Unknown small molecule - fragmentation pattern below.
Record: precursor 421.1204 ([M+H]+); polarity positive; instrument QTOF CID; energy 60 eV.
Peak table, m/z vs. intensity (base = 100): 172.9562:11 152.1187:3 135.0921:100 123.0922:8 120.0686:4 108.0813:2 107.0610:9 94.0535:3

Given [M+H]+, one obtains M = 421.1204 - 1.0073 = 420.1131 Da.
Within 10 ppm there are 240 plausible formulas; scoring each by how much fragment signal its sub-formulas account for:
C14H20N4O11 +0.6 ppm, 100%
C13H22Cl2N10S +1.1 ppm, 100%
C14H19F3N8S2 +1.2 ppm, 100%
C20H22Cl2N4O2 +2.7 ppm, 100%
Both C20H22Cl2N4O2 and C14H20N4O11 annotate the same product ions, yet the formula is C20H22Cl2N4O2 (+2.7 ppm, RDBE 11).
Fragment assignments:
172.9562 C7H3Cl2O+, loss of C13H20N4O
135.0921 C8H11N2+, loss of C12H12Cl2N2O2
123.0922 C7H11N2+, loss of C13H12Cl2N2O2
120.0686 C7H8N2+, loss of C13H15Cl2N2O2
107.0610 C6H7N2+, loss of C14H16Cl2N2O2
Assigned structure O=C(NCc1cnc2n1CCCC2)C1CCCN1C(=O)c1cc(Cl)cc(Cl)c1; molecular formula C20H22Cl2N4O2.
